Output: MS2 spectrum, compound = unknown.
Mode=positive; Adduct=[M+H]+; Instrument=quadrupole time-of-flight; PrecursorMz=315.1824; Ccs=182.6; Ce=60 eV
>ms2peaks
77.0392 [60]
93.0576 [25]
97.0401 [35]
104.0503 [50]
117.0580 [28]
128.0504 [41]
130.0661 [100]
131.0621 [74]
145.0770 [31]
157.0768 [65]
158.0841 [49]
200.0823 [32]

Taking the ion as [M+H]+, the neutral mass is 315.1824 - 1.0073 = 314.1751 Da.
At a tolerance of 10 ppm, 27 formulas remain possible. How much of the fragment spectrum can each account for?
C10H22N10S +0.5 ppm, 58%
C8H24FN8O2P +2.3 ppm, 62%
C17H22N4O2 +2.7 ppm, 87%
C10H19FN10O +7.6 ppm, 82%
C12H20F2N8 -8.8 ppm, 58%
C17H22N4O2 was retained as the molecular formula: +2.7 ppm, RDBE 9, best fragment agreement.
Assign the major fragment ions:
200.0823 C11H10N3O+, loss of C6H13NO
158.0841 C10H10N2+, loss of C7H13N2O2
157.0768 C10H9N2+, loss of C7H14N2O2
128.0504 C9H6N+, loss of C8H17N3O2
104.0503 C7H6N+, loss of C10H17N3O2
97.0401 C4H5N2O+, loss of C13H18N2O
77.0392 C6H5+, loss of C11H18N4O2; phenyl
Verdict: Cc1nn(-c2ccccc2)cc1NC(=O)N1CCCC(O)CC1 (formula C17H22N4O2).
